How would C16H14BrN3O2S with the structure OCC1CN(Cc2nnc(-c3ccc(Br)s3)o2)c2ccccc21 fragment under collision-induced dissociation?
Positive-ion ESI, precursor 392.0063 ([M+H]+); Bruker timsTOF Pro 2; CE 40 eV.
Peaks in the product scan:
117.058, 52 [C8H7N+]; 118.065, 32 [C8H8N+]; 130.065, 21 [C9H8N+]; 131.072, 21 [C9H9N+]; 132.081, 344 [C9H10N+]; 144.081, 124 [C10H10N+]; 162.092, 999 [C10H12NO+]
CCS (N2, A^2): 184.5
